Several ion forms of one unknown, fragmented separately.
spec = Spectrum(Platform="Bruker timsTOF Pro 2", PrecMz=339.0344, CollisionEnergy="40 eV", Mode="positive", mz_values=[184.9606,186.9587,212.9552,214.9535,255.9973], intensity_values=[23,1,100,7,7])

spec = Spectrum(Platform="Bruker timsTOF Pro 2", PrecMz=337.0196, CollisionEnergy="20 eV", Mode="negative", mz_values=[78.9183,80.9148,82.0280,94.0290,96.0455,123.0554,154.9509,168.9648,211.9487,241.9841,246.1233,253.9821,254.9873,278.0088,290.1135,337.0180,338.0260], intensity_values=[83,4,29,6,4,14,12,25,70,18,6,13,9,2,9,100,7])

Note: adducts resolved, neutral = 338.0271 from 339.0344 as [M+H]+; 338.0269 from 337.0196 as [M-H]-.
Question: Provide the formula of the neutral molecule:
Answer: C14H15BrN2O3
Question: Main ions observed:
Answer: from the [M-H]- precursor, 241.9841 C9H9BrNO2-; 211.9487 C8H5BrO2-; 168.9648 C7H6Br-; 82.0280 C4H4NO-; 78.9183 Br-
Question: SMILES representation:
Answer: Cc1cc(CN(C)Cc2ccc(C(=O)O)cc2Br)no1
Question: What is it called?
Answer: 3-bromo-4-({methyl[(5-methyl-1,2-oxazol-3-yl)methyl]amino}methyl)benzoic acid
